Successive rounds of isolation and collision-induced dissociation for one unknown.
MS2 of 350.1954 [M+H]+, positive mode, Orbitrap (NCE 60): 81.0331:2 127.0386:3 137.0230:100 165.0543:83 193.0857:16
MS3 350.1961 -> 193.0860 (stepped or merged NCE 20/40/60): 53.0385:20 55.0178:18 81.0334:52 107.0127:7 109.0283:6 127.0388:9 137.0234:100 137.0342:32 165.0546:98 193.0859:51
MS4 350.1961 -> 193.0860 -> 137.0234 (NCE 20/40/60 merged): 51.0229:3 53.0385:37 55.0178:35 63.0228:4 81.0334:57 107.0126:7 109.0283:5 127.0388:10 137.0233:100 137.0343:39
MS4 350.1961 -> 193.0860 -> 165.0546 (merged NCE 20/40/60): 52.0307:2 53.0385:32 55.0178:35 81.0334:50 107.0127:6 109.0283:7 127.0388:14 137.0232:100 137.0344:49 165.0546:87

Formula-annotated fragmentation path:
C19H28NO5+ -(C8H15NO2)-> C11H13O3+ -(C4H8)-> C7H5O3+
C19H28NO5+ -(C8H15NO2)-> C11H13O3+ -(C2H4)-> C9H9O3+
Question: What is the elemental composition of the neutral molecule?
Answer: C19H27NO5
Question: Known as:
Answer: ethyl 1-(3,4-diethoxybenzoyl)-3-piperidinecarboxylate
Question: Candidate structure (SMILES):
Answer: CCOC(=O)C1CCCN(C(=O)c2ccc(OCC)c(OCC)c2)C1
